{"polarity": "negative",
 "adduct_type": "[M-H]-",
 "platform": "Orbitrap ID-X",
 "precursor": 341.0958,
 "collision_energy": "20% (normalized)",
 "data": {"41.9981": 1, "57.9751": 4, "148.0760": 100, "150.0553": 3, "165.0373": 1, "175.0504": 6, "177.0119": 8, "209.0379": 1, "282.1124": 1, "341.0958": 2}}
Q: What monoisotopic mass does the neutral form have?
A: 342.1038
Q: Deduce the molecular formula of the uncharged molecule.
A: C18H18N2O3S
Q: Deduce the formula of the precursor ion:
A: C18H17N2O3S-
Q: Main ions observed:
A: 177.0119 C8H5N2OS-; 150.0553 C8H8NO2-; 148.0760 C9H10NO-; 57.9751 CNS-
Q: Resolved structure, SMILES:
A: c1(C(=O)OC)ccccc1NC(=S)NC(=O)CCc1ccccc1
